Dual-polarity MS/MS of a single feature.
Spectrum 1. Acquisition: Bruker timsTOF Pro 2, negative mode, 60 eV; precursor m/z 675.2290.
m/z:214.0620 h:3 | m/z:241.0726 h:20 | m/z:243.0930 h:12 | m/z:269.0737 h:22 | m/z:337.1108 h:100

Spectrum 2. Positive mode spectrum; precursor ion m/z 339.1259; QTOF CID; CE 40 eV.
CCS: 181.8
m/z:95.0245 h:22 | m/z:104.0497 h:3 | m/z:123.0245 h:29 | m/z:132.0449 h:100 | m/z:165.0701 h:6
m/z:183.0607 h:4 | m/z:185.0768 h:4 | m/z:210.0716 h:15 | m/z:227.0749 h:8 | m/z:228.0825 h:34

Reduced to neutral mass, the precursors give 338.1181 from 675.2290 as [2M-H]-; 338.1186 from 339.1259 as [M+H]+.
Predicted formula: C18H15FN4O2. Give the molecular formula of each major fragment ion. from the [2M-H]- precursor, 337.1108 C18H14FN4O2-, 269.0737 C15H10FN2O2-, 241.0726 C12H9N4O2-. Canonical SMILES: O=C(NCc1cccc(NC(=O)c2cccc(F)c2)c1)c1cn[nH]c1.
